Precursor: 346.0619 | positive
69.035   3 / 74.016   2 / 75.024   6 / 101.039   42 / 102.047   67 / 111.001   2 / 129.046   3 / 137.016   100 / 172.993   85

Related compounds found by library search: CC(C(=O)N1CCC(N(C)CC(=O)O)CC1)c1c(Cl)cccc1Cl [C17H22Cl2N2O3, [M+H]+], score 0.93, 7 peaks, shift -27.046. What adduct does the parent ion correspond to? [M+H]+. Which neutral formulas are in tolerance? C15H17Cl2NO4 (+3.4 ppm), C10H16FNO9S (+4.8 ppm), C12H16F4NO2PS (-8.5 ppm); 106 CHNOPSFCl formulas within 10 ppm. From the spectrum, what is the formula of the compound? C15H17Cl2NO4. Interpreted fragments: 172.993 C8H7Cl2+; 137.016 C8H6Cl+; 102.047 C8H6+. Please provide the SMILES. O=C(O)CN(CCc1ccc(Cl)cc1Cl)C(=O)C1CCOC1. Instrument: Bruker timsTOF Pro 2. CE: 60 eV. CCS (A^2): 170.4.
